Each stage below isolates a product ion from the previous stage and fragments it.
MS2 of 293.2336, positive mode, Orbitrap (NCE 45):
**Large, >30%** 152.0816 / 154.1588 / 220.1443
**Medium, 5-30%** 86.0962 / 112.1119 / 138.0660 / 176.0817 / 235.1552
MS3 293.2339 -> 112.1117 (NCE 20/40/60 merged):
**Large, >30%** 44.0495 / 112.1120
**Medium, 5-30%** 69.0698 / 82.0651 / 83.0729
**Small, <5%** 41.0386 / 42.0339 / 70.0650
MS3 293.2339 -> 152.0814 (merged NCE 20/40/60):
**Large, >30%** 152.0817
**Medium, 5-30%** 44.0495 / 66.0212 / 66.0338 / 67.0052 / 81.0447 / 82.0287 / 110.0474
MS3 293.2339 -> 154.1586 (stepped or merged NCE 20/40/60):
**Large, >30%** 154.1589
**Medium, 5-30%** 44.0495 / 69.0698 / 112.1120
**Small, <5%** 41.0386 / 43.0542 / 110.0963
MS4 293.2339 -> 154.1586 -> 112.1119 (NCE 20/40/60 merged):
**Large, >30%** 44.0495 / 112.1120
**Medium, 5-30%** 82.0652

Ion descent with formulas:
C16H29N4O+ -(C9H15N3O)-> C7H14N+
C16H29N4O+ -(C9H19N)-> C7H10N3O+
C16H29N4O+ -(C6H9N3O)-> C10H20N+ -(C3H6)-> C7H14N+
Which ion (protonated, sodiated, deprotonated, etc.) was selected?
[M+H]+
From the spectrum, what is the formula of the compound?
C16H28N4O
Deduced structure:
c1(C)ncnc(N2CCC(CN(C)C(C)C)CC2)c1OC
